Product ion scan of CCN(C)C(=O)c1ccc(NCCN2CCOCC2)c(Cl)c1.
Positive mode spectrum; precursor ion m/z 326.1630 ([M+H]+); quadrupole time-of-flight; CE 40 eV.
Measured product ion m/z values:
114.0918 (100, C6H12NO+), 239.0952 (11, C12H16ClN2O+), 180.0220 (9, C9H7ClNO+), 70.0660 (8, C4H8N+), 84.0818 (7, C5H10N+), 86.0974 (2, C5H12N+)
Collision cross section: 177.1
